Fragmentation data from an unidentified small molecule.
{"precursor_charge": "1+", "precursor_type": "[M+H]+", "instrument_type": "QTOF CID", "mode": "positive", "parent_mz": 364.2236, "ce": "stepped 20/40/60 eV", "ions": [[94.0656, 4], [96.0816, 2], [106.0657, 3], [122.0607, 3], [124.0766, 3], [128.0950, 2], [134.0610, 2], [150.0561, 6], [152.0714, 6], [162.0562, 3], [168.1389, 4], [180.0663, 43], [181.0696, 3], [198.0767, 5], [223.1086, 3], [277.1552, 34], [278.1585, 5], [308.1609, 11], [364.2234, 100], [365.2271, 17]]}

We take [M+H]+, so the intact neutral weighs 364.2236 - 1.0073 = 363.2163 Da.
Of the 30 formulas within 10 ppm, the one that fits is C19H29N3O4 (+1.4 ppm, RDBE 7).
Major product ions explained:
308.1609 C15H22N3O4+, loss of C4H8
277.1552 C15H21N2O3+, loss of morpholine (C4H9NO)
180.0663 C9H10NO3+, loss of C10H20N2O
168.1389 C10H18NO+, loss of C9H12N2O3
152.0714 C8H10NO2+, loss of C11H20N2O2
150.0561 C8H8NO2+, loss of C11H22N2O2
124.0766 C7H10NO+, loss of C12H20N2O3
122.0607 C7H8NO+, loss of C12H22N2O3
94.0656 C6H8N+, loss of C13H22N2O4
So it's C1CC(c2nc(C(=O)N3CC(CC)C(N4CCOCC4)C3)co2)CCO1, which fits C19H29N3O4.
